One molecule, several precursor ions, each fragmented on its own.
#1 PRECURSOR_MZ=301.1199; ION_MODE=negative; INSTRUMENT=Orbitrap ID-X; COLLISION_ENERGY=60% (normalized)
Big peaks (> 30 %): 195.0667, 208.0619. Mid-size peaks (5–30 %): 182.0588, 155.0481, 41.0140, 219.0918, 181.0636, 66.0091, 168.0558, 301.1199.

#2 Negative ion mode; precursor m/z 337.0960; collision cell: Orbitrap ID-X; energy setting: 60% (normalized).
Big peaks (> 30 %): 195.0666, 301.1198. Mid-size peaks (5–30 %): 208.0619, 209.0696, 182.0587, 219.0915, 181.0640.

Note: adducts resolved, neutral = 302.1272 from 301.1199 as [M-H]-, 302.1266 from 337.0960 as [M+Cl]-.
Which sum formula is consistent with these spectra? C17H14N6. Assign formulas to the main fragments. from the [M-H]- precursor, 208.0619 C11H6N5-, 195.0667 C11H7N4-. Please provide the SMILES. c1ccc(-c2cc(NCc3cccnc3)n3ncnc3n2)cc1.
